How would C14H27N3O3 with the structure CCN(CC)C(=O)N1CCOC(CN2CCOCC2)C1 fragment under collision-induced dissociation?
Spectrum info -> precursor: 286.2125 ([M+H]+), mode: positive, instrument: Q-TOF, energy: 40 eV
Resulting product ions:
- faint (below 5%): 98.0602 [C5H8NO+] 126.0918 [C7H12NO+]
- moderate (5-30%): 199.1444 [C10H19N2O2+] 213.1238 [C10H17N2O3+]
- intense (above 30% of base peak): 72.0444 [C3H6NO+] 100.0760 [C5H10NO+]
Collision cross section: 161.9
